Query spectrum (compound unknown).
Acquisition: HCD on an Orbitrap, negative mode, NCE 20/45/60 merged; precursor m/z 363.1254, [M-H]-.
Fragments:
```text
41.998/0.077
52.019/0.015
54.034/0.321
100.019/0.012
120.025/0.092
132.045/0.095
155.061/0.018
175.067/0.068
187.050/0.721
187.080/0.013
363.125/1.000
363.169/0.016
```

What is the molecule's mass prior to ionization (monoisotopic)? 364.1336. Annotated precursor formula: C20H16FN4O2-. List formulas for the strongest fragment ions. 187.050 C10H7N2O2-, 175.067 C10H8FN2-, 132.045 C8H6NO-, 54.034 C3H4N-, 41.998 CNO-. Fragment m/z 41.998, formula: CNO-. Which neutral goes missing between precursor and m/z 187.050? C10H9FN2. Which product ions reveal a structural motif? 41.998 = cyanate. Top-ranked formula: C20H17FN4O2. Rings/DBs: 14. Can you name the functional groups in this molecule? amide; lactam; benzene ring; pyrazole; aryl fluoride. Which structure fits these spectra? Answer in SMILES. c1cc(F)ccc1-c1cc(C(=O)Nc2ccc3c(c2)C(=O)NCC3)n(C)n1.
